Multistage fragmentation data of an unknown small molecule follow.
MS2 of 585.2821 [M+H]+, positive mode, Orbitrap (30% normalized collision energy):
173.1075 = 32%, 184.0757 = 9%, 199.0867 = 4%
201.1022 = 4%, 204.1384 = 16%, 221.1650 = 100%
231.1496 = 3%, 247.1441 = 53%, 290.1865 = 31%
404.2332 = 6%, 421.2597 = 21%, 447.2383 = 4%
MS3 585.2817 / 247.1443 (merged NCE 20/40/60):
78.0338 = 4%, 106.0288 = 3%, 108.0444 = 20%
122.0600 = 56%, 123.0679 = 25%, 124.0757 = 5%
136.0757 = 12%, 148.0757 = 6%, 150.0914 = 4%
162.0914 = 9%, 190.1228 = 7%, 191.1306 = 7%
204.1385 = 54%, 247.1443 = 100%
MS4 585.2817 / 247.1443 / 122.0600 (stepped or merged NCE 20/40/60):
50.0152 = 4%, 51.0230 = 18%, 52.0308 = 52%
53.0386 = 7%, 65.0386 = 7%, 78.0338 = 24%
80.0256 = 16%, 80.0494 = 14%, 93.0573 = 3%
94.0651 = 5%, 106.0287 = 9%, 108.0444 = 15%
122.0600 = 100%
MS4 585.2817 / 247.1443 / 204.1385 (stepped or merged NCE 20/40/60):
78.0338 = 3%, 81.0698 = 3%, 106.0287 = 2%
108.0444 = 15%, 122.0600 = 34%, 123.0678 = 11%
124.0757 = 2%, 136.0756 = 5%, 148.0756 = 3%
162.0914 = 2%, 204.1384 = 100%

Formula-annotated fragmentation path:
C32H37N6O5+, minus C18H18N4O3 gives C14H19N2O2+, minus C7H11NO gives C7H8NO+
C32H37N6O5+, minus C18H18N4O3 gives C14H19N2O2+, minus CHNO gives C13H18NO+
Suggest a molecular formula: C32H36N6O5. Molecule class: Organic acids and derivatives > Carboxylic acids and derivatives > Amino acids, peptides, and analogues. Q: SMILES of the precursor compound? COc1ccc(C2(CNC(=O)C(C)(Cc3c[nH]c4ccccc34)NC(=O)Nc3ccc([N+](=O)[O-])cc3)CCCCC2)nc1.
